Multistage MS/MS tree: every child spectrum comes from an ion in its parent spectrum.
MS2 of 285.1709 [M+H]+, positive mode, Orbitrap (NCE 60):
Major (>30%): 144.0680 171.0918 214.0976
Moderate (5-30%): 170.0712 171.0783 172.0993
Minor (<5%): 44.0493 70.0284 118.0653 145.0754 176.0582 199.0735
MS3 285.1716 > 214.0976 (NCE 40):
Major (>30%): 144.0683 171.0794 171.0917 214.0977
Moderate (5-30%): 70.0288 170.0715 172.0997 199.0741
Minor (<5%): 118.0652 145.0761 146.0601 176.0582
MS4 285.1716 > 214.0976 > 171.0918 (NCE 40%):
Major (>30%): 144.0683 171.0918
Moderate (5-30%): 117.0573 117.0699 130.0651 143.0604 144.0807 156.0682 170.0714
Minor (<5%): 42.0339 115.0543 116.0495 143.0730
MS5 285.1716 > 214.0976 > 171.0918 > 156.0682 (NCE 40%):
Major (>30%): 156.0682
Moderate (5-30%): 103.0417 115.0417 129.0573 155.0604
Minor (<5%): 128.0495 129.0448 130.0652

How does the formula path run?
C16H21N4O+ -(C4H9N)-> C12H12N3O+ -(CHNO)-> C11H11N2+ -(CH3)-> C10H8N2+
- Write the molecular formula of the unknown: C16H20N4O
- Candidate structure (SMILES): CC(NC(=O)N1CCCC1)c1ccc(-n2ccnc2)cc1
